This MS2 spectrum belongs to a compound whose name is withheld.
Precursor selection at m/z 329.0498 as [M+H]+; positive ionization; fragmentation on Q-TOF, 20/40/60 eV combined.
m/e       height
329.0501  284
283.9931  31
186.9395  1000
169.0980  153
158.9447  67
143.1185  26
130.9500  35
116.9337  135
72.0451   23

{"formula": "C13H17BrN2O3", "smiles": "Cc1oc(Br)cc1C(=O)N1CCC(C(=O)N(C)C)C1"}
